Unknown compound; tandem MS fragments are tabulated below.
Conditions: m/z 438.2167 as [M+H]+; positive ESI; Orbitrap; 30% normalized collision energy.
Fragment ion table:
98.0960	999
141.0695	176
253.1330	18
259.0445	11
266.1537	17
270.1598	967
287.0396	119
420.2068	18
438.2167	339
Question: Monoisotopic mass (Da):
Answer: 437.2103
Question: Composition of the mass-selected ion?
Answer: C28H28N3O2+
Question: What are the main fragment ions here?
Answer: 270.1598 C16H20N3O+; 141.0695 C11H9+; 98.0960 C6H12N+
Question: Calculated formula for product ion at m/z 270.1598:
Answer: C16H20N3O+
Question: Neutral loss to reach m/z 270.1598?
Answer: C12H8O
Question: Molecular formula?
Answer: C28H27N3O2
Question: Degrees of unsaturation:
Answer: 17
Question: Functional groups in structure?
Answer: amide; benzene ring; piperidine
Question: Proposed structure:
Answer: C(=O)(Cc1cccc2ccccc12)N1CCC(Cn2nc(-c3ccccc3)ccc2=O)CC1
